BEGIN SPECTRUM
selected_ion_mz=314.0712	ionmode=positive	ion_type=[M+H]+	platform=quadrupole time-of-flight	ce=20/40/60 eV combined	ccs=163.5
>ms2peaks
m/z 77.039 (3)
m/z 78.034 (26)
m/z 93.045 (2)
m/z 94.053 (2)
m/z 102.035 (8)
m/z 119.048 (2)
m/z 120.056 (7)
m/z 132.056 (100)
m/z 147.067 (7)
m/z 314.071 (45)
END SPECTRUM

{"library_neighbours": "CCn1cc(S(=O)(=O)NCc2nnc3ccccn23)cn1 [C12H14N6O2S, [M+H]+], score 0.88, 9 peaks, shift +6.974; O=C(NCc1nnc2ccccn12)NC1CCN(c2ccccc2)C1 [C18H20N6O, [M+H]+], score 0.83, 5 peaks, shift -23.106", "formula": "C14H11N5O2S", "groups": "nitrile, sulfonamide, benzene ring, pyridine", "smiles": "N#Cc1ccccc1S(=O)(=O)NCc1nnc2ccccn12", "name": "2-cyano-N-({[1,2,4]triazolo[4,3-a]pyridin-3-yl}methyl)benzene-1-sulfonamide"}
